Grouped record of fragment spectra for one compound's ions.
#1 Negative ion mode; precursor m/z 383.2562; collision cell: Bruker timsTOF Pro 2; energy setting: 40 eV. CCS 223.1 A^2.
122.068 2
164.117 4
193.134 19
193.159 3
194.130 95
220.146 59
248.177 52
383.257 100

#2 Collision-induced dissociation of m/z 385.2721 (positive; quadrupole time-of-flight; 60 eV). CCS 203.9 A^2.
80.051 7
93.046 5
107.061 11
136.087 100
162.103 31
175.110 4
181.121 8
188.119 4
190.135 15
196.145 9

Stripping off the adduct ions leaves 384.2635 from 383.2562 as [M-H]-; 384.2648 from 385.2721 as [M+H]+.
{"formula": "C21H32N6O", "fragments": "from the [M+H]+ precursor, 196.145 C10H18N3O+; 190.135 C11H16N3+; 162.103 C9H12N3+; 136.087 C7H10N3+; 107.061 C6H7N2+", "smiles": "CC(C)(C)c1nc(COC)cc(NC2CCN(c3cc(CC)ncn3)CC2)n1"}
